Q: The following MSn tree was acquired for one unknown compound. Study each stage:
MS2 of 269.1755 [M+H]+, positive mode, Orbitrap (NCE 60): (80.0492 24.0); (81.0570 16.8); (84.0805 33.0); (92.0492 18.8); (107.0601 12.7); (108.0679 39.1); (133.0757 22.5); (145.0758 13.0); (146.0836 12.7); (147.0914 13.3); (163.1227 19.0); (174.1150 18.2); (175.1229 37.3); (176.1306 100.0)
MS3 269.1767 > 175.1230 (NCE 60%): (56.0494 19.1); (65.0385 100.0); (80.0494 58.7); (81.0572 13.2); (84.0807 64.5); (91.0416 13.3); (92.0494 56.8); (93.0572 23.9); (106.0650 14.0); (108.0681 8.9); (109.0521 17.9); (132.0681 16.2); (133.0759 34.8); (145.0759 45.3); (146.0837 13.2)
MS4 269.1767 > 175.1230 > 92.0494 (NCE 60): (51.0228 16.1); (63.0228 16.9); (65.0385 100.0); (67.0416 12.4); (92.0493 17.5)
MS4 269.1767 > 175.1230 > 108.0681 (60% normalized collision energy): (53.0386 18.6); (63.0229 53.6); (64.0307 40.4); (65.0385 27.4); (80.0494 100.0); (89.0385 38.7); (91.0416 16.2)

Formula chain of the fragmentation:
C16H21N4+ -(C5H6N2)-> C11H15N2+ -(C5H9N)-> C6H6N+
C16H21N4+ -(C5H6N2)-> C11H15N2+ -(C5H7)-> C6H8N2+
{"formula": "C16H20N4", "smiles": "c1ccc(NCc2ccnc(N3CCCCC3)c2)nc1"}
